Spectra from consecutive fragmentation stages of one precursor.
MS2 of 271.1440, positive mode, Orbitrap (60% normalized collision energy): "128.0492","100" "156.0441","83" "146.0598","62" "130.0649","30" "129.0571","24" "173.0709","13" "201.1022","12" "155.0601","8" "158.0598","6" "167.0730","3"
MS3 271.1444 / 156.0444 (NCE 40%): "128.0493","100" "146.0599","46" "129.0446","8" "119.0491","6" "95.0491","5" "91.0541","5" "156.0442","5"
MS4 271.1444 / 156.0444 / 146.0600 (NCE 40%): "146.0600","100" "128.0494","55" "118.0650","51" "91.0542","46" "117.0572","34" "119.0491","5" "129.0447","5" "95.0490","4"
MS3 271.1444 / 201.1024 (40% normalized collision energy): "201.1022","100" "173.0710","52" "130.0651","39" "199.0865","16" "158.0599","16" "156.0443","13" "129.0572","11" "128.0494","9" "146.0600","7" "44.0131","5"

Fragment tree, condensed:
C16H19N2O2+, minus C6H13NO gives C10H6NO+
C16H19N2O2+, minus C4H6O gives C12H13N2O+
Question: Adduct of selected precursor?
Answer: [M+H]+
Question: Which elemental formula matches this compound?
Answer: C16H18N2O2
Question: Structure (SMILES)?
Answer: CCN(C(=O)c1ccc2cccnc2c1)C1CCOC1
